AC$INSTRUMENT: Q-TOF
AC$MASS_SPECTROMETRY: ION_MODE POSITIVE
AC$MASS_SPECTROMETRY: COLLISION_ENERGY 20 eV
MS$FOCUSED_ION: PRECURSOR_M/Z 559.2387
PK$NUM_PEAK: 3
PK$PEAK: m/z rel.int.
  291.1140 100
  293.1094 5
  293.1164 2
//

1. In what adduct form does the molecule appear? [2M+Na]+
2. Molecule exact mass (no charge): 268.1245
3. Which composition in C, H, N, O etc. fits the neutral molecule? C13H20N2O2S
4. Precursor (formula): C26H40N4NaO4S2+
